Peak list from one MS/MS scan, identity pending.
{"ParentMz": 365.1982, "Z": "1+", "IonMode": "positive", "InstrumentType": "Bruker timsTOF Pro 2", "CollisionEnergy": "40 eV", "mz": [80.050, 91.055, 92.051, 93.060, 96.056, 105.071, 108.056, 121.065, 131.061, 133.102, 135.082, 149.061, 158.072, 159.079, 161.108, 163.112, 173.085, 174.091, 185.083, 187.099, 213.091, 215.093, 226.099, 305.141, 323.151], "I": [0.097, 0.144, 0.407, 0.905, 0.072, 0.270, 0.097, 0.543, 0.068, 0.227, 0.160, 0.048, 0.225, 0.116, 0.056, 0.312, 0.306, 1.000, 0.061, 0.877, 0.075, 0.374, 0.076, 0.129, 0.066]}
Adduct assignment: [M+H]+
What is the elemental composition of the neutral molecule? C21H24N4O2
Suggested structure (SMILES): Cc1cc(OCC(=O)Nc2ccn(Cc3ccncc3)n2)ccc1C(C)C
Which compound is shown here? 2-[3-methyl-4-(propan-2-yl)phenoxy]-N-{1-[(pyridin-4-yl)methyl]-1H-pyrazol-3-yl}acetamide
